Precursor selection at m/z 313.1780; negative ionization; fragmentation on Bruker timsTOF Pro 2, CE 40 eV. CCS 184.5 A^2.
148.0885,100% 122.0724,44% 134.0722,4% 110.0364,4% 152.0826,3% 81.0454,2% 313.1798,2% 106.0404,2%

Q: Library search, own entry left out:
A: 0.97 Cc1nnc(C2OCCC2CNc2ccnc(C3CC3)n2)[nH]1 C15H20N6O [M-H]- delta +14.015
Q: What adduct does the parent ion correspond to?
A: [M-H]-
Q: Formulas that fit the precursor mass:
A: C16H22N6O (-0.7 ppm), C10H27ClN6O3 (+6.2 ppm), C9H27N6O4P (+6.8 ppm), C15H29ClF2O2 (+9.1 ppm), C11H28FN4O3P (-9.6 ppm); 23 CHNOPSFCl formulas within 10 ppm
Q: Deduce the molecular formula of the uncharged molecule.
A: C16H22N6O
Q: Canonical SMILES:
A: Cc1cc(NCC2CCOC2c2nnc(C)[nH]2)nc(C2CC2)n1
